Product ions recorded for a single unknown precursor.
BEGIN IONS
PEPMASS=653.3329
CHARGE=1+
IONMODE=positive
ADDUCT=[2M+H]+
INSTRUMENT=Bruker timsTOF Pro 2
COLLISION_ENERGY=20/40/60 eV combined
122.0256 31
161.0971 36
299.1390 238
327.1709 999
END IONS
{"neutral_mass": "326.1630", "precursor_ion": "C38H45N4O6+", "fragments": "327.1709 C19H23N2O3+, 299.1390 C17H19N2O3+, 161.0971 C11H13O+, 122.0256 C6H4NO2+", "formula": "C19H22N2O3", "rdbe": "10", "groups": "amide, methoxy, benzene ring, pyridine, pyrrolidine", "smiles": "CCOc1cc(C(=O)N2CCC(c3ccc(OC)cc3)C2)ccn1"}
